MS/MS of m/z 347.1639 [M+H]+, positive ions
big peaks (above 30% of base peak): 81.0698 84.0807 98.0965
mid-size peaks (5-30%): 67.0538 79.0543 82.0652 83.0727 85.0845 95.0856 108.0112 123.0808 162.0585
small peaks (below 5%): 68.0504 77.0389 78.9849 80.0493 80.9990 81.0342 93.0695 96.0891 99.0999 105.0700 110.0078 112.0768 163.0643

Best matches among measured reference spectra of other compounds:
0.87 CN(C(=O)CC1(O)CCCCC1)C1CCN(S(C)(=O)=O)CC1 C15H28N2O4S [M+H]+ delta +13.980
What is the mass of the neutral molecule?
346.1562
Predicted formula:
C15H26N2O5S
Parent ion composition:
C15H27N2O5S+
Proposed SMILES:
CS(=O)(=O)N1CCC(C(=O)NC2(CC(=O)O)CCCCC2)CC1
Instrument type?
Bruker timsTOF Pro 2
Energy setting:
60 eV
Collision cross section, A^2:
170.5
